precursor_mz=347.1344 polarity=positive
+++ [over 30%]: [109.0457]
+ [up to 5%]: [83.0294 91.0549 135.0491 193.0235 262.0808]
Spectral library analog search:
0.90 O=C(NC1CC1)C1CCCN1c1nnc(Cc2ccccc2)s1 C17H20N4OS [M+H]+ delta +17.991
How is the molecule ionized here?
[M+H]+
If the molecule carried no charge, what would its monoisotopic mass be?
346.1264
Candidate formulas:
C17H19FN4OS (+2.2 ppm), C13H27FO5S2 (-3.7 ppm), C12H26O9S (-7.6 ppm), C10H24FN4O4PS (+9.0 ppm); 77 CHNOPSFCl formulas within 10 ppm
From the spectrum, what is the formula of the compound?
C17H19FN4OS
For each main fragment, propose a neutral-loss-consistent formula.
193.0235 C9H6FN2S+, 109.0457 C7H6F+
Elucidated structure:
O=C(NC1CC1)C1CCCN1c1nnc(Cc2ccc(F)cc2)s1
Instrument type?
Bruker timsTOF Pro 2
Energy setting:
60 eV
Collision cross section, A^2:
185.5
